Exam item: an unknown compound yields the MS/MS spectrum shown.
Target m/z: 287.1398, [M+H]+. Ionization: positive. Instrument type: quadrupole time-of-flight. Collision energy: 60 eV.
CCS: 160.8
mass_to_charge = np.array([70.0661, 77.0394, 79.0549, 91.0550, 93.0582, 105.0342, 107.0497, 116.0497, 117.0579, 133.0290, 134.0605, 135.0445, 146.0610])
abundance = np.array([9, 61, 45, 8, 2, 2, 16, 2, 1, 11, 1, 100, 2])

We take [M+H]+, so the intact neutral weighs 287.1398 - 1.0073 = 286.1325 Da.
10 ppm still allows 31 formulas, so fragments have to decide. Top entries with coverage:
C9H18N8OS +0.3 ppm, 100%
C16H18N2O3 +2.7 ppm, 100%
C11H19ClN6O +5.7 ppm, 99%
C10H19N6O2P +6.3 ppm, 100%
C9H15FN8O2 +8.1 ppm, 100%
Fragment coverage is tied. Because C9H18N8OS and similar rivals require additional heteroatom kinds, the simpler C16H18N2O3 is chosen (+2.7 ppm; RDBE 9).
MS2 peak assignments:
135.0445 C8H7O2+, loss of C8H12N2O
133.0290 C8H5O2+, loss of C8H14N2O
107.0497 C7H7O+, loss of C9H12N2O2
79.0549 C6H7+, loss of C10H12N2O3
77.0394 C6H5+, loss of C10H14N2O3; phenyl
Substructures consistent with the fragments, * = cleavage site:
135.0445 *Cc1ccccc1C(=O)O
133.0290 *Cc1ccccc1C(=O)O
107.0497 *C(=O)c1ccccc1*
79.0549 *c1ccccc1*
ID: Cc1cc(C2CCCN2Cc2ccccc2C(=O)O)no1  FORMULA: C16H18N2O3
